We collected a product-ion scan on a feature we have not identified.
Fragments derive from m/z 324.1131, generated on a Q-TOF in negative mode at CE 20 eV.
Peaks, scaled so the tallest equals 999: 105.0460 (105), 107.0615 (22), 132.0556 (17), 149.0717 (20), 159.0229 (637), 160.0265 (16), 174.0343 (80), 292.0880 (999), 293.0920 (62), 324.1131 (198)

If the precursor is [M-H]-, then M = 324.1131 + 1.0073 = 325.1204 Da.
47 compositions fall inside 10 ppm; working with C13H19N5O3S (-1.5 ppm; RDBE 7).
Which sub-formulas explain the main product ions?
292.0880 C12H14N5O2S-, loss of methanol (CH4O)
174.0343 C5H8N3O2S-, loss of C8H10N2O
159.0229 C5H7N2O2S-, loss of C8H11N3O
105.0460 C6H5N2-, loss of C7H13N3O3S
Putative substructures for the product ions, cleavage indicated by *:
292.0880 *C1CC(c2ncc[nH]2)N(S(=O)(=O)c2cn(C)c(C)n2)C1
174.0343 *N(*)S(=O)(=O)c1cn(C)c(C)n1
159.0229 *S(=O)(=O)c1cn(C)c(C)n1
Our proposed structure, COC1CC(c2ncc[nH]2)N(S(=O)(=O)c2cn(C)c(C)n2)C1, matches the formula C13H19N5O3S.
Can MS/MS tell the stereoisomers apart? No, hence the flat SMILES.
